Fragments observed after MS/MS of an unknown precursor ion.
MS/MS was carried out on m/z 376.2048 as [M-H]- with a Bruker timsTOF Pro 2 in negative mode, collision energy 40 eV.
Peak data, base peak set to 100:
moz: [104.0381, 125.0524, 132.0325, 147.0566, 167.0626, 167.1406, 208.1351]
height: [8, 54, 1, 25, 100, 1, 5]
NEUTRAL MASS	377.2115
PRECURSOR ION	C20H27FN3O3-
FORMULA	C20H28FN3O3
GROUPS	amide; benzene ring; aryl fluoride
NAME	1-[(tert-butylcarbamoyl)methyl]-N-(3-acetamido-4-fluorophenyl)cyclopentane-1-carboxamide
SMILES	O=C(C)Nc1cc(NC(=O)C2(CC(=O)NC(C)(C)C)CCCC2)ccc1F
